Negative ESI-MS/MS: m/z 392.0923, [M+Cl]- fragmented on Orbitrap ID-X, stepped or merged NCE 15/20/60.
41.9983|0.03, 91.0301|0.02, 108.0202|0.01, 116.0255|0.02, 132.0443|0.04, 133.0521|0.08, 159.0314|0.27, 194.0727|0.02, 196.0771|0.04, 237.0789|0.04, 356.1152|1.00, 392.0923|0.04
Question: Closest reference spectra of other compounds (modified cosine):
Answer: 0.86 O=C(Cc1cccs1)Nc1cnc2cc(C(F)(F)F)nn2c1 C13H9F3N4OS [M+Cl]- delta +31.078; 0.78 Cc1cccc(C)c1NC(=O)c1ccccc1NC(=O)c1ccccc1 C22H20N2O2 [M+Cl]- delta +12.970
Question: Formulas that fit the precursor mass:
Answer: C14H20ClF4N3O (-0.6 ppm), C20H15N5O2 (+0.9 ppm), C15H15F4N5O (+4.6 ppm); 38 CHNOPSFCl formulas within 5 ppm
Question: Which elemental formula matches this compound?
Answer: C20H15N5O2
Question: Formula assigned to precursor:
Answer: C20H15ClN5O2-
Question: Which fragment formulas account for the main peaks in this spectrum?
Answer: 356.1152 C20H14N5O2-, 237.0789 C13H9N4O-, 196.0771 C13H10NO-, 159.0314 C7H3N4O-, 133.0521 C6H5N4-
Question: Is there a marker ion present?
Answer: 41.9983 = cyanate
Question: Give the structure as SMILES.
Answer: O=C(Nc1ccccc1)c1cccc(C(=O)Nc2ccc3nncn3c2)c1
